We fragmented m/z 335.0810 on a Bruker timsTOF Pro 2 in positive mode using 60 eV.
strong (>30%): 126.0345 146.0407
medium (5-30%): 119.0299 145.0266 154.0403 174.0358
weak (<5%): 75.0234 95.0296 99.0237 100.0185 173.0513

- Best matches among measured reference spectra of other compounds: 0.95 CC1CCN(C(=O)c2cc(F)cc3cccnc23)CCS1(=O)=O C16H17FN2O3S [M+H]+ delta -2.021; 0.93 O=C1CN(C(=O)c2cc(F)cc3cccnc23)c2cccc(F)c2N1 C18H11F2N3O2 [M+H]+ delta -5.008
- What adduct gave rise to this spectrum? [M+H]+
- neutral_monoisotopic_mass: 334.0729
- Possible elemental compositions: C17H11ClN6 (+1.1 ppm), C17H10F4N2O (+2.4 ppm), C10H22O8S2 (-5.6 ppm), C16H18ClF3S (-9.8 ppm); 98 CHNOPSFCl formulas within 10 ppm
- MolecularFormula: C17H10F4N2O
- SMILES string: FC(F)(F)c1ccc(NC(=O)c2cc(F)cc3cccnc23)cc1
- Identify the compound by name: 6-fluoro-N-[4-(trifluoromethyl)phenyl]quinoline-8-carboxamide
